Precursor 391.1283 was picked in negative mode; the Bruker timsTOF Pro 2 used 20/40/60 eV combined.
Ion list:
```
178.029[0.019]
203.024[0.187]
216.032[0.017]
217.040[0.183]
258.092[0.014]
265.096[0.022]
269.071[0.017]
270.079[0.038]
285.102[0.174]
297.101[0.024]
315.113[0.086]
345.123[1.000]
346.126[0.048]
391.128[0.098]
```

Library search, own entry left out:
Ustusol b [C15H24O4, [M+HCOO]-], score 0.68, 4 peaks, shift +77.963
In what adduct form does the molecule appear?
[M+HCOO]-
exact_mass_neutral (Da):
346.1304
Candidate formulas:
C16H18F4N2O2 (-1.0 ppm), C18H19FN2O4 (-8.1 ppm), C12H27ClN2O5S (-8.2 ppm); 75 CHNOPSFCl formulas within 10 ppm
Based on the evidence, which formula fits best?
C16H18F4N2O2
What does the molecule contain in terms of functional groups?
alcohol; aniline nitrogen; nitrile; benzene ring; pyrrolidine; trifluoromethyl; aryl fluoride
Which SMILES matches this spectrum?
CC1(CO)CN(c2cc(C(F)(F)F)c(F)cc2C#N)CC1(C)CO
Common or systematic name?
2-[(3R,4S)-3,4-bis(hydroxymethyl)-3,4-dimethylpyrrolidin-1-yl]-5-fluoro-4-(trifluoromethyl)benzonitrile
